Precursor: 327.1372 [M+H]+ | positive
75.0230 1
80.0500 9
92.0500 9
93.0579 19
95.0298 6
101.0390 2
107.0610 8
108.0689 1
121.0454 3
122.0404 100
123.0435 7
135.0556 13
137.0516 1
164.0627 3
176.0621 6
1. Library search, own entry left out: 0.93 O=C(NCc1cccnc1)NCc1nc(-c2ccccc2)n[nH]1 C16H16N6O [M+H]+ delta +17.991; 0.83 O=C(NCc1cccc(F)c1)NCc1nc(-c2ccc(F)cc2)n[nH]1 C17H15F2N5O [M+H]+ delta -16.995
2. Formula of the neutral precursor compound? C16H15FN6O
3. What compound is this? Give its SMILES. O=C(NCc1ccncc1)NCc1nc(-c2ccc(F)cc2)n[nH]1
4. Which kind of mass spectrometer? Bruker timsTOF Pro 2
5. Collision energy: 60 eV
6. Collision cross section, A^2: 185.2
